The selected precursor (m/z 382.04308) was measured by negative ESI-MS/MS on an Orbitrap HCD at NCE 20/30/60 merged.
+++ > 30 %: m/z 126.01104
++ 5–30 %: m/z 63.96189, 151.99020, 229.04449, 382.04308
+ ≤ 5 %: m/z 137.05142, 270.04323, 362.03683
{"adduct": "[M-H]-", "neutral_mass": "383.0507", "formula": "C16H15ClFN3O3S", "precursor_ion": "C16H14ClFN3O3S-", "smiles": "C(=O)(Cc1ccc(Cl)cn1)Nc1cc(N2CCCS2(=O)=O)ccc1F"}
